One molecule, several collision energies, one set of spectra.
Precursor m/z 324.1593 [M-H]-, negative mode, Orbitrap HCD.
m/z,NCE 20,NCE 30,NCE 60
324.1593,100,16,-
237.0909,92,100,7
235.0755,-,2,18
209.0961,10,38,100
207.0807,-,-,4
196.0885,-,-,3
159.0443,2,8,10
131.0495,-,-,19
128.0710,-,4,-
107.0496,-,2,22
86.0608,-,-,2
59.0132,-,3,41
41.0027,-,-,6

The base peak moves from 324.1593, C20H22NO3-, at the lowest energy to 209.0961, C15H13O-, at the highest.
Determine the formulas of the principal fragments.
237.0909 C16H13O2-, 235.0755 C16H11O2-, 209.0961 C15H13O-, 159.0443 C10H7O2-, 131.0495 C9H7O-, 107.0496 C7H7O-
Which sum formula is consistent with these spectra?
C20H23NO3
Q: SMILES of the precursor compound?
Cc1ccc(C(CC(=O)N2CCOCC2)c2ccccc2)c(O)c1
Any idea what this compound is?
5-methyl-2-[3-(4-morpholinyl)-3-oxo-1-phenylpropyl]phenol
